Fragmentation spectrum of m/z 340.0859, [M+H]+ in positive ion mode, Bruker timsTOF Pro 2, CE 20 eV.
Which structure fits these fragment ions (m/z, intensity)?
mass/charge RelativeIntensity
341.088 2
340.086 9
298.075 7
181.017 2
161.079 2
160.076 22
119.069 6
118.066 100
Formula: C18H14ClN3O2
Smiles: CC(=O)N1c2ccccc2CC1c1nc(-c2cccc(Cl)c2)no1
